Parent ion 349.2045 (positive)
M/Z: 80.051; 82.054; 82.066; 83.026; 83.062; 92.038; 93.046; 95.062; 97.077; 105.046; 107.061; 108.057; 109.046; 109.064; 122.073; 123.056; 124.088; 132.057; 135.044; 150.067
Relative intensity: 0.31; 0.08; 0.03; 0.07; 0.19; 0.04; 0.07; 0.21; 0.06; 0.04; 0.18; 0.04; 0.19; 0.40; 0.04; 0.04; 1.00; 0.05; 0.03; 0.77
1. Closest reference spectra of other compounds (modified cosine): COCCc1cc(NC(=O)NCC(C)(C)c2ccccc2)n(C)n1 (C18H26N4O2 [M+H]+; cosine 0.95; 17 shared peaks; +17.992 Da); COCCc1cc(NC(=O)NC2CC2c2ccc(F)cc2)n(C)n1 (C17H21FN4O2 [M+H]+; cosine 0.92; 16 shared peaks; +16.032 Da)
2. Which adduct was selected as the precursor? [M+H]+
3. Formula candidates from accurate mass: C11H25FN10S (+1.1 ppm), C18H25FN4O2 (+3.1 ppm), C15H29ClF4N2 (+4.8 ppm), C15H29FN4O2S (-6.6 ppm); 31 CHNOPSFCl formulas within 10 ppm
4. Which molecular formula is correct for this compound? C18H25FN4O2
5. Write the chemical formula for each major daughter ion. 109.046 C7H6F+; 97.077 C5H9N2+; 83.062 C4H7N2+; 82.066 C5H8N+; 82.054 C4H6N2+
6. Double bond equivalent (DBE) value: 8
7. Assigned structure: COCCc1cc(NC(=O)NCC(C)(C)c2ccccc2F)n(C)n1
8. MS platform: Bruker timsTOF Pro 2
9. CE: 60 eV
10. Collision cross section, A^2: 187.8
